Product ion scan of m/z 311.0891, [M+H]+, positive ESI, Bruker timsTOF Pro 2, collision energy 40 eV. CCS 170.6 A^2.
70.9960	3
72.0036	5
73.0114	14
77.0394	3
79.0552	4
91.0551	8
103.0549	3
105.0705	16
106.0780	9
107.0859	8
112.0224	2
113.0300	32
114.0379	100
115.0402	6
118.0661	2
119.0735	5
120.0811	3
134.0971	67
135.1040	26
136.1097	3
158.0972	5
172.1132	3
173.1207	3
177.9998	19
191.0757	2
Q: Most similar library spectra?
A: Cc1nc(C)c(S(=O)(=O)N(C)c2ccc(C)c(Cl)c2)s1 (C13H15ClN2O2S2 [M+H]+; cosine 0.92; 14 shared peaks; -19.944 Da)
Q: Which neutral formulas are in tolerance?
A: C14H18N2O2S2 (+2.8 ppm), C9H19ClN6S2 (+5.5 ppm), C10H15F5O5 (-6.9 ppm), C9H16F2N6S2 (-8.9 ppm); 66 CHNOPSFCl formulas within 10 ppm
Q: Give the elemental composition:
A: C14H18N2O2S2
Q: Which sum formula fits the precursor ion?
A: C14H19N2O2S2+
Q: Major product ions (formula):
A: 177.9998 C5H8NO2S2+, 134.0971 C9H12N+, 114.0379 C5H8NS+, 113.0300 C5H7NS+, 105.0705 C8H9+
Q: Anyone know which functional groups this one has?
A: aniline nitrogen; sulfonamide; benzene ring; thiazole
Q: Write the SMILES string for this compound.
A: Cc1nc(C)sc1S(=O)(=O)N(C)c1cc(C)cc(C)c1
